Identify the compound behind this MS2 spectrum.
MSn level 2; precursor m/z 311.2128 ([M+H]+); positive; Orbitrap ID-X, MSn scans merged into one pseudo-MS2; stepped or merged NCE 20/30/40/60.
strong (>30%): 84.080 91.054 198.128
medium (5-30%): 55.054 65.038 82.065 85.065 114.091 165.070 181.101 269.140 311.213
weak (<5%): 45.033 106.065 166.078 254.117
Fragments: 198.128 C14H16N+, 91.054 C7H7+, 84.080 C5H10N+
Formula: C20H26N2O
Smiles: c1ccccc1CN(Cc1ccccc1)C1CCNCC1OC
